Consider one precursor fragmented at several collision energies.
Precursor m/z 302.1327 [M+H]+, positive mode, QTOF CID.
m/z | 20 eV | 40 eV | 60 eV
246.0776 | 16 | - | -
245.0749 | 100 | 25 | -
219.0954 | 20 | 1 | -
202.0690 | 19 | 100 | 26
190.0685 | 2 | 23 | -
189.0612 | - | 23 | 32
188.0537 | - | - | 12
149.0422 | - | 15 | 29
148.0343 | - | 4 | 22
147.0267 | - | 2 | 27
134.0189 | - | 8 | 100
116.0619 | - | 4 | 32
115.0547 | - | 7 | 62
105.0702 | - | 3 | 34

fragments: 245.0749 C13H13N2OS+, 219.0954 C12H15N2S+, 202.0690 C12H12NS+, 190.0685 C11H12NS+, 189.0612 C11H11NS+, 188.0537 C11H10NS+
formula: C16H19N3OS
smiles: Cc1sc(CCNC(=O)NC2CC2)nc1-c1ccccc1
